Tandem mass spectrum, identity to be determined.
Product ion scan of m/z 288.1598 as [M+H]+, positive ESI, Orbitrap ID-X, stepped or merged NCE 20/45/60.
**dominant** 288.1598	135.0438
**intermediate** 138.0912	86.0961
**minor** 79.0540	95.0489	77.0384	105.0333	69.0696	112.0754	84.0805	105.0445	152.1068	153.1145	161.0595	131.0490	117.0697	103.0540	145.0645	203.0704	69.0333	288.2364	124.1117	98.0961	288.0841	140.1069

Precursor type [M+H]+; M(neutral) = 288.1598 - 1.0073 = 287.1525 Da.
Formula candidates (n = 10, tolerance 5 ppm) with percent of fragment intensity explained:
C10H21N7OS -1.1 ppm, 42%
C17H21NO3 +1.3 ppm, 99%
C14H22FNO4 -2.7 ppm, 37%
C7H19F2N7O3 +2.7 ppm, 85%
C11H22N5O2P +4.9 ppm, 97%
Rather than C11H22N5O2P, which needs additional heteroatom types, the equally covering C17H21NO3 is selected (+1.3 ppm, RDBE 8).
Formulas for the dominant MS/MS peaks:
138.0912 C8H12NO+, loss of C9H10O2
135.0438 C8H7O2+, loss of C9H15NO; methylenedioxybenzyl or methoxybenzoyl
86.0961 C5H12N+, loss of C12H10O3
79.0540 C6H7+, loss of C11H15NO3
The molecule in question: Piperanine (C17H21NO3), SMILES C1CCCN(C(=O)C=CCCc2ccc3c(c2)OCO3)C1.
Biosynthetic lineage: Alkaloids > Lysine alkaloids
Genus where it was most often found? Piper
